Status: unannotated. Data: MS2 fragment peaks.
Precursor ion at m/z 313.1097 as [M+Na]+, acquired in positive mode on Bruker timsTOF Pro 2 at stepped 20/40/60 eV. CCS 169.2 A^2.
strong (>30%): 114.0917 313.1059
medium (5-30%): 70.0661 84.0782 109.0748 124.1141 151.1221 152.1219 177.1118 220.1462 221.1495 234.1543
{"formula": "C14H18N4OS", "smiles": "c1ccc(-n2cnc(SCCN3CCOCC3)n2)cc1"}
